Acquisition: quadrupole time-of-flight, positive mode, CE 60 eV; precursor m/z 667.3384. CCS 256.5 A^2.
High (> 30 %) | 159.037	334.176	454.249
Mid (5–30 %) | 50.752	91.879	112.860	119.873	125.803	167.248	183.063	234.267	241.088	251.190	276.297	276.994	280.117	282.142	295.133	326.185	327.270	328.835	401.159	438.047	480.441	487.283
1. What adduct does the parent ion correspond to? [2M+H]+
2. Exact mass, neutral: 333.1653
3. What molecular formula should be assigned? C18H21F2N3O
